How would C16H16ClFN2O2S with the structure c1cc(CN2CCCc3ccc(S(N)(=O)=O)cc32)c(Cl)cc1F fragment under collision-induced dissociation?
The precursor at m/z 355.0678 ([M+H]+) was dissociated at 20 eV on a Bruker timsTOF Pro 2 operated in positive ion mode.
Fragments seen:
355.069; 173 = C16H17ClFN2O2S+
275.088; 170
274.080; 26 = C16H14ClFN+
211.054; 126 = C9H11N2O2S+
143.006; 999 = C7H5ClF+
